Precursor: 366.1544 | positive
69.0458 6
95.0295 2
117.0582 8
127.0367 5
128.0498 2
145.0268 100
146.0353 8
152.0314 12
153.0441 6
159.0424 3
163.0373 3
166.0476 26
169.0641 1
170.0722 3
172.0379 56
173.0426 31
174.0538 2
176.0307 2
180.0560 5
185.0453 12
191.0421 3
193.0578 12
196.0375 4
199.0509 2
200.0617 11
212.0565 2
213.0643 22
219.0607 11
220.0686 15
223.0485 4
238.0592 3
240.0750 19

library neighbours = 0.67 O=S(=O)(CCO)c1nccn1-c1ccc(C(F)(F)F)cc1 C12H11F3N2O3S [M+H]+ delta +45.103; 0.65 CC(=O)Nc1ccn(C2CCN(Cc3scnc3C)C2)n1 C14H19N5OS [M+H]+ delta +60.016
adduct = [M+H]+
candidate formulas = C17H18F3N5O (+2.1 ppm), C22H23NO2S (+6.0 ppm), C15H26ClFN3O2P (+9.9 ppm); 69 CHNOPSFCl formulas within 10 ppm
formula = C17H18F3N5O
smiles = CCCCc1noc(CNc2cnn(-c3cccc(C(F)(F)F)c3)c2)n1
instrument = Bruker timsTOF Pro 2
collision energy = 60 eV
ccs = 189.8
